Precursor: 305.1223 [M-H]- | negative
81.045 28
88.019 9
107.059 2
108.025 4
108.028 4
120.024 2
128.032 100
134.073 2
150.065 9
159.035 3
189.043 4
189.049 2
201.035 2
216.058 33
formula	C15H16F2N4O
fragments	150.065 C7H8N3O-; 128.032 C6H4F2N-; 108.025 C6H3FN-; 88.019 C6H2N-; 81.045 C4H5N2-
smiles	Cc1cc(C(=O)N2CCN(c3cc(F)ccc3F)CC2)[nH]n1
name	1-(2,5-difluorophenyl)-4-(3-methyl-1H-pyrazole-5-carbonyl)piperazine
instrument	Bruker timsTOF Pro 2
collision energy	40 eV
ccs	175.1
